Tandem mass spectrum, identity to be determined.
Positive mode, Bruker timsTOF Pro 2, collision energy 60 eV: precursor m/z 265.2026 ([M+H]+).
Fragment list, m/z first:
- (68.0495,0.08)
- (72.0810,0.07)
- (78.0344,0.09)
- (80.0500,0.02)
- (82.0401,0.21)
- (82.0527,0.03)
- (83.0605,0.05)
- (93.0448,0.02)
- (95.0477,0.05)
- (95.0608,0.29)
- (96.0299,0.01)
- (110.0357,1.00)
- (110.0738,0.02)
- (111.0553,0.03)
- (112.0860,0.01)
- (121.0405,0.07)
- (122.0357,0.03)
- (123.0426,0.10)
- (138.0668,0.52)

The [M+H]+ assignment implies a neutral mass of 265.2026 - 1.0073 = 264.1953 Da.
A 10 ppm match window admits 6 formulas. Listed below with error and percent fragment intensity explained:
C14H24N4O +1.2 ppm, 99%
C11H25FN4O2 -3.1 ppm, 3%
C7H21FN10 +7.0 ppm, 8%
C14H24N4O explains m/z 121.0405 as C6H5N2O+, a fragment for which C7H21FN10 has no subformula.
Most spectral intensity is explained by C14H24N4O; it sits at +1.2 ppm with RDBE 5.
Interpreting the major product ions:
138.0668 C6H8N3O+, loss of C8H17N
121.0405 C6H5N2O+, loss of C8H20N2
95.0608 C5H7N2+, loss of C9H18N2O
83.0605 C4H7N2+, loss of C10H18N2O
78.0344 C5H4N+, loss of C9H21N3O
72.0810 C4H10N+, loss of C10H15N3O
68.0495 C4H6N+, loss of C10H19N3O
Fragment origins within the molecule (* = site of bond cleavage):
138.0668 *C(=O)Nc1cnn(*)c1CC
95.0608 *c1cnn(*)c1CC
72.0810 *NCC(=C)C
68.0495 *NCC(=C)C
Assigned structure C=C(C)CNC(=O)Nc1cnn(CC(C)C)c1CC; molecular formula C14H24N4O.
